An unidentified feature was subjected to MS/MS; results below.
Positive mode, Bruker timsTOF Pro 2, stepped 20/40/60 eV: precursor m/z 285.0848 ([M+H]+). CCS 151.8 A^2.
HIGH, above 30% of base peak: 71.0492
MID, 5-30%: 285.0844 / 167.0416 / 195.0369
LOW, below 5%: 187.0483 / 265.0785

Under [M+H]+, neutral M equals 285.0848 - 1.0073 = 284.0775 Da.
Formula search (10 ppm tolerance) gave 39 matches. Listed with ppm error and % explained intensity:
C8H17FN4O2S2 -0.6 ppm, 100%
C14H15F2O2P -0.9 ppm, 100%
C13H11F3N2O2 +0.9 ppm, 100%
C8H9FN8O3 -2.3 ppm, 100%
C13H14F2N2OS -6.9 ppm, 100%
The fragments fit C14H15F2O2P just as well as C13H11F3N2O2, but the true formula is C13H11F3N2O2 (+0.9 ppm, RDBE 8).
Explained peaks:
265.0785 C13H11F2N2O2+, loss of hydrogen fluoride (FH)
195.0369 C9H5F2N2O+, loss of C4H7FO
187.0483 C8H6F3N2+, loss of C5H6O2
167.0416 C8H5F2N2+, loss of C5H7FO2
71.0492 C4H7O+, loss of C9H5F3N2O
Portions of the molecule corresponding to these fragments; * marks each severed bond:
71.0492 *C1CCCO1
Our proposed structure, FC(F)(F)c1ccccc1-c1noc(C2CCCO2)n1, matches the formula C13H11F3N2O2.
